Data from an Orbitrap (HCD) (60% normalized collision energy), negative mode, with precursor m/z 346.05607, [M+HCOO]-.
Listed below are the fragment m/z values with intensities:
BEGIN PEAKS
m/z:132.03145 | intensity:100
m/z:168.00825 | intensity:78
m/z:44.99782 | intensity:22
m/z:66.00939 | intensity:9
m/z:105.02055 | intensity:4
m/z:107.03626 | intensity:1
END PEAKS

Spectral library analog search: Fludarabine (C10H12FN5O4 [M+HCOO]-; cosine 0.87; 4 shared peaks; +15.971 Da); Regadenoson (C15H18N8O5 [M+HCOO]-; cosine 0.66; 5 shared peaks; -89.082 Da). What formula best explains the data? C10H12ClN5O4. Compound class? Purine nucleosides. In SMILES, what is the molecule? C1(CO)OC(n2cnc3c(N)nc(Cl)nc32)C(O)C1O. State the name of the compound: 2-Chloroadenosine. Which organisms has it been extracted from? Ophiocordyceps sinensis.
